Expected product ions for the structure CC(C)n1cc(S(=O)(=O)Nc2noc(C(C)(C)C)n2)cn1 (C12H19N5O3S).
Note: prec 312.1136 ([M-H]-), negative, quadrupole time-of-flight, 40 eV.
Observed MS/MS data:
67.030:2[C3H3N2-] 109.077:100[C6H9N2-] 170.997:20 173.039:44[C6H9N2O2S-] 213.045:34
